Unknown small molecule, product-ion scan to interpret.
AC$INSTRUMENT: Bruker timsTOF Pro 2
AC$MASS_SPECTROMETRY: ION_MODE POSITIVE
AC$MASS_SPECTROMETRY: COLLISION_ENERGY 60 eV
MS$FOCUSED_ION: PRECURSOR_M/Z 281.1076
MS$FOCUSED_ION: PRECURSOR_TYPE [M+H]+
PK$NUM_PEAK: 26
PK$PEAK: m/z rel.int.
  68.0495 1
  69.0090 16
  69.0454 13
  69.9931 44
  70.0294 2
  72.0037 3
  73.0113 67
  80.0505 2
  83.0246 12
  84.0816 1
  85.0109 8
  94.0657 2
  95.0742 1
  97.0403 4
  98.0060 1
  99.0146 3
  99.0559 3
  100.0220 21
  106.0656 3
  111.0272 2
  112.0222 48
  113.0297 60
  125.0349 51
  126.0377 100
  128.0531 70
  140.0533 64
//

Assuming [M+H]+, subtracting the adduct gives 281.1076 - 1.0073 = 280.1003 Da for the neutral.
Q: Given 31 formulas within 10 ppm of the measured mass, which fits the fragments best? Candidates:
C9H17FN4O3S -0.8 ppm, 100%
C10H21N2O3PS -2.6 ppm, 100%
C12H16N4O2S +3.3 ppm, 100%
C9H20N4O2S2 -8.7 ppm, 91%
Coverage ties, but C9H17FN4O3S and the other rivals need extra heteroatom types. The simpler C12H16N4O2S is right (+3.3 ppm; RDBE 7).
Which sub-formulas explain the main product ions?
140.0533 C7H10NS+, loss of C5H7N3O2
128.0531 C6H10NS+, loss of C6H7N3O2
126.0377 C6H8NS+, loss of C6H9N3O2
125.0349 C5H5N2O2+, loss of C7H12N2S
113.0297 C5H7NS+, loss of C7H10N3O2
Substructure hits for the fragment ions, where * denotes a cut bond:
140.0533 *CC(C)c1ncc(C)s1
128.0531 *C(C)c1ncc(C)s1
126.0377 *C(C)c1ncc(C)s1
125.0349 *C(=O)Nc1cc(C)on1
Record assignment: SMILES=Cc1cc(NC(=O)NCC(C)c2ncc(C)s2)no1; formula=C12H16N4O2S
